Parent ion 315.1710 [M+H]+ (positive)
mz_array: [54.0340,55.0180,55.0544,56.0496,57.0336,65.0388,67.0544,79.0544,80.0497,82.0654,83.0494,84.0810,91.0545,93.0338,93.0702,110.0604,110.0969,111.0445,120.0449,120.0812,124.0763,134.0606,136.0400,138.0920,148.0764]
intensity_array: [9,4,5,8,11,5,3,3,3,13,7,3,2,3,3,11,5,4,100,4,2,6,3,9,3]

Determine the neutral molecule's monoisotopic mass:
314.1630
Top-ranked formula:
C18H22N2O3
Main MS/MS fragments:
120.0449 C7H6NO+, 110.0604 C6H8NO+, 82.0654 C5H8N+
Molecular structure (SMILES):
CCc1noc(CC)c1CC(=O)N1c2ccccc2OCC1C
MS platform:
Orbitrap ID-X
Which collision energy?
NCE 60%
